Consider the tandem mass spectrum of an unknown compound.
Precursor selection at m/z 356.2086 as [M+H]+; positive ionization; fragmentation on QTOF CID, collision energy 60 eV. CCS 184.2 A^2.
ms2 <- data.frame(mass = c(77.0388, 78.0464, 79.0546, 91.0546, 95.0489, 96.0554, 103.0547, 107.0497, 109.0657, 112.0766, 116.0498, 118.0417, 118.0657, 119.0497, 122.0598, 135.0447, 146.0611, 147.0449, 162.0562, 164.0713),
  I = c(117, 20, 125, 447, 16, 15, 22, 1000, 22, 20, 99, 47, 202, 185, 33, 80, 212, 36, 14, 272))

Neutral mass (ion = [M+H]+): 356.2086 - 1.0073 = 355.2013 Da.
Elemental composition C19H25N5O2 (+1.4 ppm, RDBE 10), picked from 34 formulas within 10 ppm.
Explaining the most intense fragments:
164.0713 C9H10NO2+, loss of C10H16N4
146.0611 C9H8NO+, loss of C10H18N4O
119.0497 C8H7O+, loss of C11H19N5O
118.0657 C8H8N+, loss of C11H18N4O2
116.0498 C8H6N+, loss of C11H20N4O2
107.0497 C7H7O+, loss of C12H19N5O
91.0546 C7H7+, loss of C12H19N5O2; benzyl/tropylium
79.0546 C6H7+, loss of C13H19N5O2
77.0388 C6H5+, loss of C13H21N5O2; phenyl
Answer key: N-(cyclopropylmethyl)-2-{2-[({5H,6H,7H,8H-[1,2,4]triazolo[1,5-a]pyridin-6-yl}amino)methyl]phenoxy}acetamide (C19H25N5O2); SMILES O=C(COc1ccccc1CNC1CCc2ncnn2C1)NCC1CC1
